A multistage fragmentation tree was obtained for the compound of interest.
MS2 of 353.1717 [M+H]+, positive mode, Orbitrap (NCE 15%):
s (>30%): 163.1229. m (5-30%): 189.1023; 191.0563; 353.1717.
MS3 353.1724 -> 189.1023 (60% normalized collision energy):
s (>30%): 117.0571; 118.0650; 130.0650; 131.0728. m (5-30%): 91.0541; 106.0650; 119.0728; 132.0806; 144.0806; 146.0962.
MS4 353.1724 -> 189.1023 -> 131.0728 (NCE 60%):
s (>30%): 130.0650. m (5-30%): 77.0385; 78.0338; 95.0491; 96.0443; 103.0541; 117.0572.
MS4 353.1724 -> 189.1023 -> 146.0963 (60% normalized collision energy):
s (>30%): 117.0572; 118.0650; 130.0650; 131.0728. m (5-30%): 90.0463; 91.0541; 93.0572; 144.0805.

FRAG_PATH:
C18H21N6O2+ -(C7H8N4O)-> C11H13N2O+ -(C2H4NO)-> C9H9N+
C18H21N6O2+ -(C7H8N4O)-> C11H13N2O+ -(CHNO)-> C10H12N+
formula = C18H20N6O2
smiles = n1ccccc1C1CCN(C(=O)NCc2nc(-c3ccco3)n[nH]2)CC1
